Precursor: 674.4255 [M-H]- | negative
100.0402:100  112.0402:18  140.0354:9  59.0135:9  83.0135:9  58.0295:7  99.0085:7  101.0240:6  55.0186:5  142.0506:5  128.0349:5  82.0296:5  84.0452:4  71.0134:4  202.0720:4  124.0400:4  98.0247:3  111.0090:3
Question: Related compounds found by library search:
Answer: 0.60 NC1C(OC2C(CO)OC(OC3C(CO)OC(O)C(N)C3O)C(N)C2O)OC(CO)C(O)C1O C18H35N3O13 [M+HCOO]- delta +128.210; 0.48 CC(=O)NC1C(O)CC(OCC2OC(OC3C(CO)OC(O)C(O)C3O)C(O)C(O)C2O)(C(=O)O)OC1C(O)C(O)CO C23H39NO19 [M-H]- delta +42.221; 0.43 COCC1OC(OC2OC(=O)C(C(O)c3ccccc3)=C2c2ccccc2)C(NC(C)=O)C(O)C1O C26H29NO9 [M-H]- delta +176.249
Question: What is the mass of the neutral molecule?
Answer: 675.4346
Question: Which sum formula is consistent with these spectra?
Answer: C38H61NO9
Question: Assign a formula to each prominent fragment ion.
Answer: 140.0354 C6H6NO3-; 112.0402 C5H6NO2-; 100.0402 C4H6NO2-
Question: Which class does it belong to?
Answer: Lipids and lipid-like molecules > Prenol lipids > Terpene glycosides
Question: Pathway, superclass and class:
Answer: Terpenoids / Triterpenoids
Question: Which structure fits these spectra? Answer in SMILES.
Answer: CC(=O)NC1C(OC2CCC3(C)C(CCC4(C)C3CC=C3C5CC(C)(C)CCC5(C(=O)O)C(O)CC34C)C2(C)C)OC(CO)C(O)C1O
Question: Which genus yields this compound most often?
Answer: Tetrapleura
Question: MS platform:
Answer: Orbitrap ID-X
Question: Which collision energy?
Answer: NCE 60%
